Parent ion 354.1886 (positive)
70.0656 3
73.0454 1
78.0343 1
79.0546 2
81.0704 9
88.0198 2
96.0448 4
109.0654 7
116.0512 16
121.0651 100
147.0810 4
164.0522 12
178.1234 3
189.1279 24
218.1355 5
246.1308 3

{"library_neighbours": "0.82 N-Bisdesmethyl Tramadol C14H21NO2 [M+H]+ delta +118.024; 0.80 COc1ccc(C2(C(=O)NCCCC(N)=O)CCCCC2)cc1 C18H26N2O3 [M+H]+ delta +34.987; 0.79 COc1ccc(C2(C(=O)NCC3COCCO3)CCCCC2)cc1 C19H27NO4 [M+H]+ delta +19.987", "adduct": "[M+H]+", "formula": "C19H25F2NO3", "fragments": "189.1279 C13H17O+, 164.0522 C6H8F2NO2+, 121.0651 C8H9O+, 116.0512 C5H7FNO+, 81.0704 C6H9+", "smiles": "FC(F)OC1CCN(C(=O)C2(c3ccc(OC)cc3)CCCCC2)C1", "name": "(3S)-3-(difluoromethoxy)-1-[1-(4-methoxyphenyl)cyclohexanecarbonyl]pyrrolidine", "instrument": "Bruker timsTOF Pro 2", "collision_energy": "40 eV"}
